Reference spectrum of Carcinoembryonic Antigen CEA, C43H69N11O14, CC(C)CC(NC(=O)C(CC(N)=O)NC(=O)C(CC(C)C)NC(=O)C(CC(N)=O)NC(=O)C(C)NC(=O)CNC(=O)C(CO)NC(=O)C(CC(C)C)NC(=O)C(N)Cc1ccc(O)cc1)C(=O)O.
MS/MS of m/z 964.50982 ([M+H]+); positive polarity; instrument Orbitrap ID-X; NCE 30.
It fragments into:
86.09603/36, 136.07523/82, 186.08693/31, 200.13913/39, 216.09755/38, 228.13409/100, 243.10844/53, 246.14452/62, 249.15930/51, 277.15491/52, 330.14079/82, 356.19250/34, 398.20373/30, 425.21429/29, 426.19819/66, 443.22443/77
